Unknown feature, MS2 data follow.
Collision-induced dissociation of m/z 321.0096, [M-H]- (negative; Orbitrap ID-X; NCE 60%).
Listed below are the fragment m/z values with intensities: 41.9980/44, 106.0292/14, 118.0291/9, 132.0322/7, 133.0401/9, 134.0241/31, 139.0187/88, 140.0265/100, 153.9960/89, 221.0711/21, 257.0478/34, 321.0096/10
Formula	C14H11ClN2O3S
Smiles	Cc1ccc(N2C(=O)Nc3ccccc3S2(=O)=O)cc1Cl
